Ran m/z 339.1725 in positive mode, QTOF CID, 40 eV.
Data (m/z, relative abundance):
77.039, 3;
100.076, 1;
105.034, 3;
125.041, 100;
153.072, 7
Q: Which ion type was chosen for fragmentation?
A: [M+H]+
Q: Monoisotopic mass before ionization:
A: 338.1642
Q: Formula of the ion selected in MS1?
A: C17H24FN2O4+
Q: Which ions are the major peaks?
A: 153.072 C9H10FO+; 125.041 C7H6FO+
Q: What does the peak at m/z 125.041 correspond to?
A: C7H6FO+
Q: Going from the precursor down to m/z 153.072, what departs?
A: C8H14N2O3
Q: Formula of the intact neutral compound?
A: C17H23FN2O4
Q: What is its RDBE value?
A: 7
Q: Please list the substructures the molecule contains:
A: amide, alcohol, benzene ring, piperidine, aryl fluoride
Q: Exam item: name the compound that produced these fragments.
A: 1-acetyl-N-[(4-ethoxy-3-fluorophenyl)methyl]-3-hydroxypiperidine-3-carboxamide
Q: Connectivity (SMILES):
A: CCOc1ccc(CNC(=O)C2(O)CCCN(C(C)=O)C2)cc1F
